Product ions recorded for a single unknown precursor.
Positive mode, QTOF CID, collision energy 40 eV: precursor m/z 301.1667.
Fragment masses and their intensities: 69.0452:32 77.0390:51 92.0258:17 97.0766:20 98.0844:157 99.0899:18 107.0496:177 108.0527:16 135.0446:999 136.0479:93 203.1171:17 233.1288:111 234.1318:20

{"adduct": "[M+H]+", "neutral_mass": "300.1586", "precursor_ion": "C16H21N4O2+", "fragments": "233.1288 C13H17N2O2+; 135.0446 C8H7O2+; 107.0496 C7H7O+; 98.0844 C5H10N2+; 77.0390 C6H5+", "diagnostic_ions": "135.0446 = methylenedioxybenzyl or methoxybenzoyl; 77.0390 = phenyl", "formula": "C16H20N4O2", "rdbe": "9", "groups": "amide; methoxy; tertiary amine; benzene ring; piperazine; imidazole", "smiles": "COc1cccc(C(=O)N2CCN(C)C(c3ncc[nH]3)C2)c1", "name": "2-(1H-imidazol-2-yl)-4-(3-methoxybenzoyl)-1-methylpiperazine"}
